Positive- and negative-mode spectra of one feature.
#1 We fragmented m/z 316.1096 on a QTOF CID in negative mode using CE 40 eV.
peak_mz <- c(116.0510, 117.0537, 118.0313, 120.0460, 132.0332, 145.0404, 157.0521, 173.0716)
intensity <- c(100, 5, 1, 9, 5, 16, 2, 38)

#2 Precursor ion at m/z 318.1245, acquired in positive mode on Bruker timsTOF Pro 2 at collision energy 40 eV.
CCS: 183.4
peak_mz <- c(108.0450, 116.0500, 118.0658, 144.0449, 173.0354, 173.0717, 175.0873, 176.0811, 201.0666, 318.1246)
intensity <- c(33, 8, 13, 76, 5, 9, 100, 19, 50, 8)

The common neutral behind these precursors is 317.1169 from 316.1096 as [M-H]-; 317.1172 from 318.1245 as [M+H]+.
{"formula": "C19H15N3O2", "fragments": "from the [M+H]+ precursor, 201.0666 C11H9N2O2+, 175.0873 C10H11N2O+, 173.0717 C10H9N2O+, 144.0449 C9H6NO+, 118.0658 C8H8N+", "smiles": "O=C(Nc1ccc2oc(C3CC3)nc2c1)c1c[nH]c2ccccc12", "name": "N-(2-cyclopropyl-1,3-benzoxazol-5-yl)-1H-indole-3-carboxamide"}
